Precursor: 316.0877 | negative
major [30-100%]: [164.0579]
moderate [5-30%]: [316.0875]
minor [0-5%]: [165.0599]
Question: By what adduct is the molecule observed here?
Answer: [M-H]-
Question: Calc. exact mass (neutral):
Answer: 317.0946
Question: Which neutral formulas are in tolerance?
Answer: C14H15N5O2S (+1.0 ppm), C11H16FN5O3S (-2.6 ppm), C11H22ClFNO4P (-2.9 ppm), C9H21FN3O4PS (-7.8 ppm); 54 CHNOPSFCl formulas within 10 ppm
Question: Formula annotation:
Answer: C14H15N5O2S
Question: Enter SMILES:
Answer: COc1cccc(CSCc2cc(=O)n3nc(N)[nH]c3n2)c1
Question: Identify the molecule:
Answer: 2-amino-5-({[(3-methoxyphenyl)methyl]sulfanyl}methyl)-3H,7H-[1,2,4]triazolo[1,5-a]pyrimidin-7-one
Question: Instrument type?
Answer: Bruker timsTOF Pro 2
Question: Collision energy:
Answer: 20 eV
Question: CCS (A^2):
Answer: 171.4
